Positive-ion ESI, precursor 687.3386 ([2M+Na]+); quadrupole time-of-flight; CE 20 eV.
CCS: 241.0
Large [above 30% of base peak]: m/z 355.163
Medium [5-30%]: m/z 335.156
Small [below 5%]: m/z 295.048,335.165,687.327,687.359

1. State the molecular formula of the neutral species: C18H24N2O4
2. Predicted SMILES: COc1ccc2c(c1)OCC2CC(=O)N1CCN2CC(O)CC2C1
